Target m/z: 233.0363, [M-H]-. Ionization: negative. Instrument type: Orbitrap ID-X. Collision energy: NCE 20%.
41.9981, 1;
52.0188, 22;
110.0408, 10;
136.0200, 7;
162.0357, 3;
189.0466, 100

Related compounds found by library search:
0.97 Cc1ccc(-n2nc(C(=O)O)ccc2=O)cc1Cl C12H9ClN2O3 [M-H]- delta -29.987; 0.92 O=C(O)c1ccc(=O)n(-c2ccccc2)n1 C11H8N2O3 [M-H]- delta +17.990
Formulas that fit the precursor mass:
C7H6N8S (-0.2 ppm), C8H11ClF4O (+0.5 ppm), C11H7FN2O3 (-2.1 ppm), C14H6N2O2 (+2.8 ppm); 9 CHNOPSFCl formulas within 5 ppm
Molecular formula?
C11H7FN2O3
Which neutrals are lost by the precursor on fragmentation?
CO2 (carbon dioxide) to 189.0466
Present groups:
carboxylic acid, benzene ring, aryl fluoride
Putative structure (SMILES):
c1cc(-n2nc(C(=O)O)ccc2=O)ccc1F
